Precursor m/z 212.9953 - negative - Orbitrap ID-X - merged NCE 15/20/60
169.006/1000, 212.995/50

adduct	[M-H]-
candidate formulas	C6H9F2O2PS (-1.5 ppm), C8H7O5P (-2.5 ppm), C10H8ClFS (+3.0 ppm), C9H7ClO4 (-3.3 ppm); 10 CHNOPSFCl formulas within 5 ppm
formula	C9H7ClO4
smiles	O=C(O)c1ccc(Cl)c2c1OCCO2
name	8-chloro-2,3-dihydro-1,4-benzodioxine-5-carboxylic acid
